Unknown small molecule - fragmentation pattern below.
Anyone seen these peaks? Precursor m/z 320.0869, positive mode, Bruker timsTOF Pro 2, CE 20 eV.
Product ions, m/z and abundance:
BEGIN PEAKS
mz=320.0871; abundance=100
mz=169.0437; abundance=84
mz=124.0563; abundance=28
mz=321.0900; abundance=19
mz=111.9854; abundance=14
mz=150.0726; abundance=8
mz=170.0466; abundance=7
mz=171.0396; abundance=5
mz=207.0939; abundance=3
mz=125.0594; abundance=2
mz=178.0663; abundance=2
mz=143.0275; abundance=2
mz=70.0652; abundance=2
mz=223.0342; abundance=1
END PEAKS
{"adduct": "[M+H]+", "neutral_mass": "319.0791", "fragments": "150.0726 C9H9FN+, 124.0563 C7H7FN+, 111.9854 C4H2NOS+", "formula": "C15H14FN3O2S", "smiles": "CN(C(=O)c1cscn1)C1CCN(c2ccccc2F)C1=O"}
